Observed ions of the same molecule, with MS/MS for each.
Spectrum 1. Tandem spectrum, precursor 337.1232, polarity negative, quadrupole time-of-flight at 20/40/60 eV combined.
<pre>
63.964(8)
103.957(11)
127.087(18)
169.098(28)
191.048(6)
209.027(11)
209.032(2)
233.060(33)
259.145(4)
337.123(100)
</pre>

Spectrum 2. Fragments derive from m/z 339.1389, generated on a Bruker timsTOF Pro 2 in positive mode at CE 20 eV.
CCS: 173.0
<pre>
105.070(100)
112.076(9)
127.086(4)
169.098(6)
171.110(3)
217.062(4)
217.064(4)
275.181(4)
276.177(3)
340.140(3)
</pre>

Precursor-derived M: 338.1305 from 337.1232 as [M-H]-; 338.1316 from 339.1389 as [M+H]+.
{"formula": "C16H22N2O4S", "fragments": "from the [M-H]- precursor, 233.060 C8H13N2O4S-; 209.027 C10H9O3S-; 169.098 C8H13N2O2-; 127.087 C6H11N2O-; 103.957 C2O3S-", "smiles": "Cc1ccccc1CS(=O)(=O)CC(=O)N1CCC(C(N)=O)CC1", "name": "1-{2-[(2-methylphenyl)methanesulfonyl]acetyl}piperidine-4-carboxamide"}
